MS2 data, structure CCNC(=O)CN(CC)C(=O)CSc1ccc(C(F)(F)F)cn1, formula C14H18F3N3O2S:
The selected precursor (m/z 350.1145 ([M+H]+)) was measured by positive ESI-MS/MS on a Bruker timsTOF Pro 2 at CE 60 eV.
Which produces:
m/z,INTENSITY,Annotation
126.016,6.9,
146.022,61.3,C6H3F3N+
148.037,4.9,C6H5F3N+
164.032,3.1,
165.000,2.4,
172.004,2.9,
189.995,2.0,
192.010,100.0,C7H5F3NS+
220.006,2.1,
